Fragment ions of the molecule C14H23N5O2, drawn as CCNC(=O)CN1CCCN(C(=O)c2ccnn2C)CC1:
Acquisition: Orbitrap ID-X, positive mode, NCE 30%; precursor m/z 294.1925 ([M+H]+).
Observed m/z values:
**weak, up to 5%** 58.0651 [C3H8N+]; 141.1020 [C7H13N2O+]
**medium, 5 to 30%** 109.0396 [C5H5N2O+]; 113.1071 [C6H13N2+]; 166.0973 [C8H12N3O+]; 294.1921 [C14H24N5O2+]
**strong, over 30%** 178.0973 [C9H12N3O+]; 221.1395 [C11H17N4O+]
